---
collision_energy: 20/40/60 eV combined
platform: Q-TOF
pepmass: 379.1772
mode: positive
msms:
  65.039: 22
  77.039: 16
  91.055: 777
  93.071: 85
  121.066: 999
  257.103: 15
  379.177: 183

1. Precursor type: [M+H]+
2. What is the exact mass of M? 378.1692
3. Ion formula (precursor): C21H23N4O3+
4. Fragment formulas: 121.066 C8H9O+, 93.071 C7H9+, 91.055 C7H7+
5. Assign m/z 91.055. C7H7+
6. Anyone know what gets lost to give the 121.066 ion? C13H14N4O2
7. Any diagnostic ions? 91.055 = benzyl/tropylium
8. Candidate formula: C21H22N4O3
9. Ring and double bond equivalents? 13
10. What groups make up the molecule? amide, methoxy, tertiary amine, benzene ring, piperazine
11. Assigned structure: COc1ccccc1CN1CCN(C(=O)c2cccc(-c3nnco3)c2)CC1
